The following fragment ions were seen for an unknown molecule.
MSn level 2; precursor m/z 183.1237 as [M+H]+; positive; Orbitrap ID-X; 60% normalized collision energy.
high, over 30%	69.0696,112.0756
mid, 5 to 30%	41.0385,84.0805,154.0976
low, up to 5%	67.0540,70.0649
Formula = C8H14N4O
Smiles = C1CCN(c2nnc(CN)o2)CC1
